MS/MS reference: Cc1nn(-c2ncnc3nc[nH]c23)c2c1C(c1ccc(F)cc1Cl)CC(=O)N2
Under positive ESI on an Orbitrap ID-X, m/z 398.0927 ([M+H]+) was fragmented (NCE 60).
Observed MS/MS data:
108.0429;11% 119.0351;21% 134.0401;12% 135.0538;97% 136.0617;46% 137.0458;11% 155.0062;10% 162.0411;11% 175.0722;14% 183.0011;13% 202.0779;38% 216.0997;13% 221.0282;13% 242.0791;64% 279.0799;13% 320.1065;100%
